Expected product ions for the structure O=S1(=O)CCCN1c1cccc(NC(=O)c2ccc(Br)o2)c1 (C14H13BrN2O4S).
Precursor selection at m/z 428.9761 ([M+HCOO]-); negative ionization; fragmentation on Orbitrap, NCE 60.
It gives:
90.985;9 78.918;100 65.003;2 63.962;12
